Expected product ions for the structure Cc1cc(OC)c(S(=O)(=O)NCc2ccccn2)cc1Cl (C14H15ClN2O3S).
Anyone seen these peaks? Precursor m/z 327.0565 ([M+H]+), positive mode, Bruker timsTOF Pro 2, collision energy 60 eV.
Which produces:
125.016 100% (C7H6Cl+);
92.050 69% (C6H6N+);
89.039 67% (C7H5+);
91.054 57% (C7H7+);
112.008 38%;
99.000 35%;
77.039 28% (C6H5+);
107.061 27% (C6H7N2+);
140.003 22% (C7H5ClO+);
80.049 19% (C5H6N+);
108.057 18%;
65.039 15%;
107.049 11% (C7H7O+);
168.996 10% (C7H5O3S+);
79.054 8%;
138.995 8% (C7H4ClO+)
Collision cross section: 174.1
